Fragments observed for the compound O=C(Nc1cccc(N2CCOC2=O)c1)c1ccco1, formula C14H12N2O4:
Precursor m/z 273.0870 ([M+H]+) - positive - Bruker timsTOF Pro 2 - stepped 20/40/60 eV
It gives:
91.055   15; 95.013   100; 106.066   9; 117.058   10; 162.055   10; 205.062   91; 255.076   14; 273.087   62
CCS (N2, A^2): 156.7
